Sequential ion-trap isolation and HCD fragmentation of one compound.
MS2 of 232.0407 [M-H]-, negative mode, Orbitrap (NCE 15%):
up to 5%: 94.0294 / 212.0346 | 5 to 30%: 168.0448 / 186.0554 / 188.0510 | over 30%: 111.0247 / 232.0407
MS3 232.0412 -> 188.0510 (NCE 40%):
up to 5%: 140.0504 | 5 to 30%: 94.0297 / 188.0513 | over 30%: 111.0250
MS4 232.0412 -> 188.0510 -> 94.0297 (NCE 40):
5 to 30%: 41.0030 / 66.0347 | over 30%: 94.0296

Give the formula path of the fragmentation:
C12H7FNO3- -(CO2)-> C11H7FNO- -(C6H3F)-> C5H4NO-
{"formula": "C12H8FNO3", "smiles": "O=C(O)c1ccnc(Oc2ccccc2F)c1"}
